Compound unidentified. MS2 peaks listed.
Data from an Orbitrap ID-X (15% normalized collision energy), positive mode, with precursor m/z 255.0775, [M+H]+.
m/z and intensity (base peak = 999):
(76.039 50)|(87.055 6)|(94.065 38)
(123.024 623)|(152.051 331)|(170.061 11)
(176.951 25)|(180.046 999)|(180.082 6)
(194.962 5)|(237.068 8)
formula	C11H11FN2O4
smiles	O=C(O)CNC(=O)CNC(=O)c1ccc(F)cc1
